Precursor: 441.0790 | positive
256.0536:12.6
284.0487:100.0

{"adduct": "[M+H]+", "formula": "C21H17ClN4O3S", "fragments": "284.0487 C14H10N3O2S+; 256.0536 C13H10N3OS+", "rdbe": "15", "smiles": "COc1ccc(Cl)cc1NC(=O)Cn1nc(-c2ccccc2)c2sc(C)nc2c1=O", "instrument": "Orbitrap ID-X", "collision_energy": "NCE 15"}
